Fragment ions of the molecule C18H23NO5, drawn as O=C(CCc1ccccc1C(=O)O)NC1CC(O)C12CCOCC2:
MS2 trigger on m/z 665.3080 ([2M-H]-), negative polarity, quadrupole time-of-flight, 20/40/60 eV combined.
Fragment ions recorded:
332.151,100|288.160,11|270.149,5|240.139,3|148.076,3|244.133,2
CCS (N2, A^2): 259.8
